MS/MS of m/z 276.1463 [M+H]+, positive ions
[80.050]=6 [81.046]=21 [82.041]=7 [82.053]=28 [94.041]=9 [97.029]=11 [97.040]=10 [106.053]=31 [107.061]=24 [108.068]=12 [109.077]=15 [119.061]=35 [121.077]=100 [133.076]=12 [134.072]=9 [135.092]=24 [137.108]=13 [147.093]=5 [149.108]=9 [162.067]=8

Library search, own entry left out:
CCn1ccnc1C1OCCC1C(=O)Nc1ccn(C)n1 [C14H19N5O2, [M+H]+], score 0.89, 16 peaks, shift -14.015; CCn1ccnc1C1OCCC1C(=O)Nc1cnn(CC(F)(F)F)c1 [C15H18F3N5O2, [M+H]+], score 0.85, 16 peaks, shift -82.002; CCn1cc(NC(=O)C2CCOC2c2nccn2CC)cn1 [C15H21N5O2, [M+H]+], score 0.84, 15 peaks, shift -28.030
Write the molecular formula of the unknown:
C13H17N5O2
Major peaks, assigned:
121.077 C7H9N2+, 119.061 C7H7N2+, 106.053 C6H6N2+
Propose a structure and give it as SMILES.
CCn1ccnc1C1OCCC1C(=O)Nc1cn[nH]c1
Can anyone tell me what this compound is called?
(2R,3R)-2-(1-ethyl-1H-imidazol-2-yl)-N-(1H-pyrazol-4-yl)oxolane-3-carboxamide
Which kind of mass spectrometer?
Bruker timsTOF Pro 2
Which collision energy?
60 eV
CCS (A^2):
165.5
